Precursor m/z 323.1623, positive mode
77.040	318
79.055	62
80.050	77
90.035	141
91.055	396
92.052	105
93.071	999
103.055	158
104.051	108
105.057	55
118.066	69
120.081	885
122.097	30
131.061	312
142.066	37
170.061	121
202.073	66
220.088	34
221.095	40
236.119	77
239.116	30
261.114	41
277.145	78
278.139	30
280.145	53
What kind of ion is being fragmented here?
[M+H]+
What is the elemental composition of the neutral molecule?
C17H18N6O
Top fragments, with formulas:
131.061 C8H7N2+, 120.081 C8H10N+, 104.051 C7H6N+, 103.055 C8H7+, 91.055 C7H7+, 90.035 C6H4N+, 80.050 C5H6N+, 77.040 C6H5+
Hallmark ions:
77.040 = phenyl
Inferred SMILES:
Cc1nnnn1-c1cccc(NC(=O)c2cccc(C(C)C)n2)c1
Instrument:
Bruker timsTOF Pro 2
Which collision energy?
40 eV
CCS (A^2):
187.9
